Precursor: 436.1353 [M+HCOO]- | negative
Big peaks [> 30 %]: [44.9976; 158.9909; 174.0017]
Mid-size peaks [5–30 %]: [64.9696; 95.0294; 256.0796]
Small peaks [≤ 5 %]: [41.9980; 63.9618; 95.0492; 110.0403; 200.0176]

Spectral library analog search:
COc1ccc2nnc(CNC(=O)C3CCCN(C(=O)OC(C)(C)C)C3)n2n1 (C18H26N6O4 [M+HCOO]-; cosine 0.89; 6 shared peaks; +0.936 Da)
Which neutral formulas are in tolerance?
C27H18FNO (-0.4 ppm), C19H22FN3O3S (+1.3 ppm), C15H26F4NO2PS (+3.3 ppm), C18H27ClFNO3S (-3.4 ppm), C12H26ClN3O9 (+3.4 ppm); 60 CHNOPSFCl formulas within 5 ppm
Empirical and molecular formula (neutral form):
C19H22FN3O3S
What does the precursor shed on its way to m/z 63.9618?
C20H23FN3O3
Detected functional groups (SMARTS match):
amide; sulfonamide; benzene ring; pyridine; piperidine; aryl fluoride
Annotation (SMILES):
O=C(CC1CCCCN1S(=O)(=O)c1ccc(F)cc1)NCc1cccnc1
Which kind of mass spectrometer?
Orbitrap ID-X
Collision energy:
NCE 60%
